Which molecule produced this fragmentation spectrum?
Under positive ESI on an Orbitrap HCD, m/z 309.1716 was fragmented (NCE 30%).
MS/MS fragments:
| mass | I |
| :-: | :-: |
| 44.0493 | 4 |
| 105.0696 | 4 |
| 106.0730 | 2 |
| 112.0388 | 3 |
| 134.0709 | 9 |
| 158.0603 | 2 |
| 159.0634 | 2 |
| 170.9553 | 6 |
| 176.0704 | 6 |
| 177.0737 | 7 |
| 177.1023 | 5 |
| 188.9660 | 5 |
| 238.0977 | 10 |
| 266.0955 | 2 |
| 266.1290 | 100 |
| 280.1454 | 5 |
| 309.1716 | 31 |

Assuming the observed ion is [M+H]+, M is 309.1716 - 1.0073 = 308.1643 Da.
The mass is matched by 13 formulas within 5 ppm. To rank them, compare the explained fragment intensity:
C18H20N4O +2.0 ppm, 84%
C10H22ClFN8 +1.1 ppm, 78%
C8H18F2N10O +3.3 ppm, 77%
C10H24N6O3S +4.1 ppm, 75%
Note: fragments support C18H20N4O best. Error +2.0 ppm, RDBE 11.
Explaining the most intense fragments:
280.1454 C17H18N3O+, loss of CH3N
266.1290 C16H16N3O+, loss of C2H5N
238.0977 C14H12N3O+, loss of C4H9N
105.0696 C8H9+, loss of C10H12N4O
44.0493 C2H6N+, loss of C16H15N3O
Fragmentation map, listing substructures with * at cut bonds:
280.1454 *c1c(N)nc2c(c1-c1ccccc1OCC)CN(C)CC2
238.0977 *c1nc(N)c(C#N)c(-c2ccccc2OCC)c1*
The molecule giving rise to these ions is c1(N)nc2c(c(-c3ccccc3OCC)c1C#N)CN(C)CC2 (C18H20N4O).
